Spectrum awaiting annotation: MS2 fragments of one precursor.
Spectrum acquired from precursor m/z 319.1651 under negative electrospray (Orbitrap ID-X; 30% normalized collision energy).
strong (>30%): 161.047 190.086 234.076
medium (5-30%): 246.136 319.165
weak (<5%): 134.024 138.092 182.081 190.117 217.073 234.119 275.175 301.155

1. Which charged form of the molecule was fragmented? [M-H]-
2. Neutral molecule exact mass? 320.1736
3. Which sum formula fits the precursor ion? C17H23N2O4-
4. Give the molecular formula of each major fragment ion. 234.076 C12H12NO4-; 190.086 C11H12NO2-; 161.047 C9H7NO2-
5. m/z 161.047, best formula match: C9H7NO2-
6. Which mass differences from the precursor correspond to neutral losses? C5H11N (piperidine) to 234.076
7. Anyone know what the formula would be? C17H24N2O4
8. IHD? 7
9. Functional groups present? carboxylic acid, amide, tertiary amine, benzene ring, piperidine
10. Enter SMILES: CCOc1ccc(NC(=O)CC(C(=O)O)N2CCCCC2)cc1
